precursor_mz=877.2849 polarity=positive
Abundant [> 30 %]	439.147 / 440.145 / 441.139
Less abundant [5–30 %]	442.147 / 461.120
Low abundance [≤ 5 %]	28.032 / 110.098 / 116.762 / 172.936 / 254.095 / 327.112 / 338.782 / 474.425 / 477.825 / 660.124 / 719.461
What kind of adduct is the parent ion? [2M+H]+
Which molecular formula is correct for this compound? C21H27ClN2O4S
What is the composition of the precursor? C42H55Cl2N4O8S2+
Unsaturation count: 9
Proper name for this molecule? 1-(4-chlorobenzenesulfonyl)-N-(1-cyclohexyl-2-oxopiperidin-3-yl)cyclopropane-1-carboxamide
Proposed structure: C1CC(NC(=O)C2(S(=O)(=O)c3ccc(Cl)cc3)CC2)C(=O)N(C2CCCCC2)C1
Which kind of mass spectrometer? Bruker timsTOF Pro 2
Collision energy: stepped 20/40/60 eV
CCS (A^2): 271.6
